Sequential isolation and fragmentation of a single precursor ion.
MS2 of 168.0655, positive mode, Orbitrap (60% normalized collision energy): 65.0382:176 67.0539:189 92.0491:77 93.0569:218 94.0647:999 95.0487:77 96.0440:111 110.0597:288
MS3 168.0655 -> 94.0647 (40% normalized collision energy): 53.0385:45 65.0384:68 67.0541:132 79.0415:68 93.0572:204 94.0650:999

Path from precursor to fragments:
C8H10NO3+ -(C2H2O3)-> C6H8N+
ADDUCT	[M+H]+
FORMULA	C8H9NO3
SMILES	c1(C)ccn(CC(=O)O)c(=O)c1
